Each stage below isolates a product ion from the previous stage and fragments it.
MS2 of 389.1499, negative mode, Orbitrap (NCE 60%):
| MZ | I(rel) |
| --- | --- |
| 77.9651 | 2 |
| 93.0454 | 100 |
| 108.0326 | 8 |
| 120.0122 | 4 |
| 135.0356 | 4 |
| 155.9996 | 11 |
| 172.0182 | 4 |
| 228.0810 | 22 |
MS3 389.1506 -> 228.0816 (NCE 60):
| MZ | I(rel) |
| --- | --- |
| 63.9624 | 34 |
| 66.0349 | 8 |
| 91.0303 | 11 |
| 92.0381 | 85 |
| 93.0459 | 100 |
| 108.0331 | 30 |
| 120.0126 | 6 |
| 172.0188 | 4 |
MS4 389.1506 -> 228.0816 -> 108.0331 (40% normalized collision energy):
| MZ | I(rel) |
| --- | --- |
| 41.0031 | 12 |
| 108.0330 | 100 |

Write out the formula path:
C15H25N4O6S- -(C6H11NO4)-> C9H14N3O2S-
{"adduct": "[M+HCOO]-", "formula": "C14H24N4O4S", "smiles": "CCC(CO)NC(=O)Nc1ccc(S(=O)(=O)NC(C)(C)C)cn1"}
